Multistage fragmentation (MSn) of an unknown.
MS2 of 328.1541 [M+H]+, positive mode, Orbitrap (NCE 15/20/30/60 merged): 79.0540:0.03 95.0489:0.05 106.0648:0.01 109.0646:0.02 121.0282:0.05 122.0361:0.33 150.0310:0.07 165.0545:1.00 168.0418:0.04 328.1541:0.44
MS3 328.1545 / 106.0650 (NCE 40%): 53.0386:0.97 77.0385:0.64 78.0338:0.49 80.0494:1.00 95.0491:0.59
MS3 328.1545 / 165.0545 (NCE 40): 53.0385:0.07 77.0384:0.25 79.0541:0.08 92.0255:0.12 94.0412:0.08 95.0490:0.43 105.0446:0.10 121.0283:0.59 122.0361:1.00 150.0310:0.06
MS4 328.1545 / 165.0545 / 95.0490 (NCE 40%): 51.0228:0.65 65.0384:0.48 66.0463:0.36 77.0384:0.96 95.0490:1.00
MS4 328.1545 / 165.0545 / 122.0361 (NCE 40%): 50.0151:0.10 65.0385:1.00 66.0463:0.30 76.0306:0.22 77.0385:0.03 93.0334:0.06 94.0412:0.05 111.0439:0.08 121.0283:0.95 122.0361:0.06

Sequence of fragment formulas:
C19H22NO4+, minus C12H14O4 gives C7H8N+
C19H22NO4+, minus C10H13NO gives C9H9O3+, minus C3H2O2 gives C6H7O+
C19H22NO4+, minus C10H13NO gives C9H9O3+, minus C2H3O gives C7H6O2+
FORMULA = C19H21NO4
SMILES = COc1cccc(C(=O)NCC2Cc3ccccc3CO2)c1OC
